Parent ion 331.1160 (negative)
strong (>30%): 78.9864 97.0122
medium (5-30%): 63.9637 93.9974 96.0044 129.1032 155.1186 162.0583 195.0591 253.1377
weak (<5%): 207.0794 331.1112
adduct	[M-H]-
candidate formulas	C14H24N2O3S2 (+1.3 ppm), C13H26ClFO4S (+2.5 ppm), C9H19F3N6O2S (-2.9 ppm), C9H25ClN6OS2 (+3.9 ppm), C18H20O6 (-8.2 ppm); 70 CHNOPSFCl formulas within 10 ppm
formula	C14H24N2O3S2
smiles	CCC(C)C(NS(C)(=O)=O)C(=O)NC(C)Cc1cccs1
instrument	Bruker timsTOF Pro 2
collision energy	40 eV
ccs	178.0
